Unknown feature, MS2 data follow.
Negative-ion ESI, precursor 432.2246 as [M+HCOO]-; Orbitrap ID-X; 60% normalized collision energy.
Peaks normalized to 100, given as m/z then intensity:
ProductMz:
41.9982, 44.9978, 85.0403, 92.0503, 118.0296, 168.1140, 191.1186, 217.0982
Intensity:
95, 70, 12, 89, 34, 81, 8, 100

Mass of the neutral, [M+HCOO]- basis: 432.2246 - 44.9982 = 387.2264 Da
Even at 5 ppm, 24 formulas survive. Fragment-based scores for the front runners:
C14H30N9O2P +1.0 ppm, 100%
C18H31F2N5S -1.1 ppm, 100%
C20H29N5O3 -1.7 ppm, 100%
Equal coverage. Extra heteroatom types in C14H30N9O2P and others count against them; C20H29N5O3 stands (-1.7 ppm, RDBE 9).
Observed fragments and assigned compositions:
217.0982 C12H13N2O2-, loss of C9H17N3O3
168.1140 C8H14N3O-, loss of C13H16N2O4
118.0296 C7H4NO-, loss of C14H26N4O4
92.0503 C6H6N-, loss of C15H24N4O5
41.9982 CNO-, loss of C20H30N4O4; cyanate
These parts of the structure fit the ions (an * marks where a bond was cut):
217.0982 *C(=O)Nc1cccc(C(=O)NC(C)(C)C)c1
168.1140 *N1CCC(N2CCNC2=O)CC1
92.0503 *Nc1cccc(*)c1
What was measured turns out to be CC(C)(C)NC(=O)c1cccc(NC(=O)N2CCC(N3CCNC3=O)CC2)c1, i.e. C20H29N5O3.
